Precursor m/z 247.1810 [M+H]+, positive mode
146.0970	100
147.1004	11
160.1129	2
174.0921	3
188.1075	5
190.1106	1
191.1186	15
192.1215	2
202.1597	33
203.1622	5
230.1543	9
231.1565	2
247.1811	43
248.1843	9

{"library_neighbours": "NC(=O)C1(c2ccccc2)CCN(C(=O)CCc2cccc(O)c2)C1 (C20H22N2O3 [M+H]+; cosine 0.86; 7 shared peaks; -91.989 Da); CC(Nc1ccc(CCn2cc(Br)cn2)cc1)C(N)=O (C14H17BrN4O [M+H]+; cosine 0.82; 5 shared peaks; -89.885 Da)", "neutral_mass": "246.1732", "formula": "C15H22N2O", "smiles": "c1ccc2c(c1)C(C(N)=O)CC(C)N2CC(C)C", "instrument": "Bruker timsTOF Pro 2", "collision_energy": "20 eV", "ccs": "155.2"}
